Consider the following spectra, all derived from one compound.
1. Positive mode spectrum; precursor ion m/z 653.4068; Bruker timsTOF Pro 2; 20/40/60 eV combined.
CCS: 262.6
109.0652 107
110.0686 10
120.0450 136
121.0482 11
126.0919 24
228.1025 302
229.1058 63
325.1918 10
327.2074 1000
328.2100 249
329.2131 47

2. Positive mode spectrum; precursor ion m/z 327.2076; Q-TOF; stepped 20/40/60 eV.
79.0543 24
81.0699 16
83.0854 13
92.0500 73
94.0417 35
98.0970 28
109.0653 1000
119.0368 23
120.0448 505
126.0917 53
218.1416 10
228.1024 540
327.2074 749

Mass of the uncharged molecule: 326.1998 from 653.4068 as [2M+H]+; 326.2003 from 327.2076 as [M+H]+.
Q: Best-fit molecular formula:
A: C20H26N2O2
Q: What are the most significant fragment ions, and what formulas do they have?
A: from the [M+H]+ precursor, 228.1024 C14H14NO2+; 126.0917 C7H12NO+; 120.0448 C7H6NO+; 109.0653 C7H9O+; 92.0500 C6H6N+
Q: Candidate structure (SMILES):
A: CCc1ccc(CNc2ccc(C(=O)N3CCCCC3C)cc2)o1
